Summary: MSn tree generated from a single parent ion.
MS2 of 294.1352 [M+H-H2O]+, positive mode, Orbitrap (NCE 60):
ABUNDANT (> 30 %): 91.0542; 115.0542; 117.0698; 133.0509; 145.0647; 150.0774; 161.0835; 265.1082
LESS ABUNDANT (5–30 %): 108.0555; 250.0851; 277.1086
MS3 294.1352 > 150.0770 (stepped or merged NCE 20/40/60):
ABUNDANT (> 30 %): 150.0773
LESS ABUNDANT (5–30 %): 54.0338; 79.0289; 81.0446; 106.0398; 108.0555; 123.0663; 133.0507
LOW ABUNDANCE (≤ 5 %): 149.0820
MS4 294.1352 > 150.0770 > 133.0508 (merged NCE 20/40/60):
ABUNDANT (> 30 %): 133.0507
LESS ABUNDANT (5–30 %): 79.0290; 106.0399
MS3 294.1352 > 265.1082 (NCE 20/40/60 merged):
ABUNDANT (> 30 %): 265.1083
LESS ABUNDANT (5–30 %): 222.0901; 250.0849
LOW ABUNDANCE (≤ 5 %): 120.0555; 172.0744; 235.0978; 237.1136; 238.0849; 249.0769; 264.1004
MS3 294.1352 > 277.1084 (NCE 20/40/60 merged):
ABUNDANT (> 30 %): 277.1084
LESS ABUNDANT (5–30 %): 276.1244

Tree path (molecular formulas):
C16H16N5O+ -(C10H8O)-> C6H8N5+ -(H3N)-> C6H5N4+
C16H16N5O+ -(CH3N)-> C15H13N4O+
C16H16N5O+ -(H3N)-> C16H13N4O+
Question: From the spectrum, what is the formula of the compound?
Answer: C16H17N5O2
Question: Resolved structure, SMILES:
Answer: Cn1cnc2c(NCC(O)c3ccc4c(c3)CCO4)ncnc21
